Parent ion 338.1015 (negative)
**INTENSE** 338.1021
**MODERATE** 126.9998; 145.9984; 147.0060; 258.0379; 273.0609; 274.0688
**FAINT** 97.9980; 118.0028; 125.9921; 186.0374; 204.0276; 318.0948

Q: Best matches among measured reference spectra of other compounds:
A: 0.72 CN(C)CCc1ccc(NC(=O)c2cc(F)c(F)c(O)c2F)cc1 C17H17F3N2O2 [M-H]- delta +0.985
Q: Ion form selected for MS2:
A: [M-H]-
Q: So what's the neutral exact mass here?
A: 339.1082
Q: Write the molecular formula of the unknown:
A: C17H16F3NO3
Q: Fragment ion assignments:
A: 318.0948 C17H14F2NO3-; 274.0688 C15H10F2NO2-; 273.0609 C15H9F2NO2-; 204.0276 C8H5F3NO2-; 147.0060 C6H2F3O-; 145.9984 C6HF3O-; 126.9998 C6HF2O-; 118.0028 C5HF3-
Q: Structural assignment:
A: CN(C(=O)c1cc(F)c(F)c(O)c1F)C(CCO)c1ccccc1
Q: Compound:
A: 2,4,5-trifluoro-3-hydroxy-N-(3-hydroxy-1-phenylpropyl)-N-methylbenzamide
Q: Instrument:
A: Bruker timsTOF Pro 2
Q: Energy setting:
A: stepped 20/40/60 eV
Q: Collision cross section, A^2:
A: 175.0
